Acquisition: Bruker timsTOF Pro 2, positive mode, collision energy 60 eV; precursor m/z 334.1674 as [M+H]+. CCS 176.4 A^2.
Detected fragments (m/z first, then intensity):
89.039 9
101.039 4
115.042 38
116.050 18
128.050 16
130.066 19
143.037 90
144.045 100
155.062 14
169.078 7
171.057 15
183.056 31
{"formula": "C19H19N5O", "groups": "amide; nitrile; benzene ring; indole; pyrrolidine; pyrazole", "smiles": "N#CCn1c(C(=O)N2CCCC2Cn2cccn2)cc2ccccc21"}
